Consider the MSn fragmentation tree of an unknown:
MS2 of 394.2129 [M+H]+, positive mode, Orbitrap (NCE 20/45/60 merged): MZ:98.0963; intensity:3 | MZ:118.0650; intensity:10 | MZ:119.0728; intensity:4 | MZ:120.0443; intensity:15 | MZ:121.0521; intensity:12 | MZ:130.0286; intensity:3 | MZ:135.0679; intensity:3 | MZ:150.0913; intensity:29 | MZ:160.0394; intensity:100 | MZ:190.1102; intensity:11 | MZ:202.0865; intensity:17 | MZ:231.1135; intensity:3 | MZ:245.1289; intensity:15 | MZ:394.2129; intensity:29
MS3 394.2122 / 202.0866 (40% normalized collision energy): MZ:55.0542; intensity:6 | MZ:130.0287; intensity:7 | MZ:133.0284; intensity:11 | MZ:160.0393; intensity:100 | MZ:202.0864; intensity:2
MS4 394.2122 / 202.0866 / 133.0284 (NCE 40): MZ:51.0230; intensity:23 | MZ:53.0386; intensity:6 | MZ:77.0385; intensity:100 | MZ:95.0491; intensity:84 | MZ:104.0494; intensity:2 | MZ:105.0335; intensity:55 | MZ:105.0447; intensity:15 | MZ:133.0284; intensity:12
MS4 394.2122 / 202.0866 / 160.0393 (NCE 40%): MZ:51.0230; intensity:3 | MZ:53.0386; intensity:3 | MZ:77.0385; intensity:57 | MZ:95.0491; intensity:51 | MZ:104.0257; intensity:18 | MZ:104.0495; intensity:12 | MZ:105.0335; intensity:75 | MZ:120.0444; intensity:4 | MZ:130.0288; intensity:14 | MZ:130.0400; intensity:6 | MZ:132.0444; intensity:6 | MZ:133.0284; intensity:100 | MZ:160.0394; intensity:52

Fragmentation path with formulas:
C23H28N3O3+, minus C11H16N2O gives C12H12NO2+, minus C4H7N gives C8H5O2+
C23H28N3O3+, minus C11H16N2O gives C12H12NO2+, minus C3H6 gives C9H6NO2+
1. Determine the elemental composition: C23H27N3O3
2. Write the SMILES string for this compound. COc1ccccc1N1CCN(CCCCN2C(=O)c3ccccc3C2=O)CC1
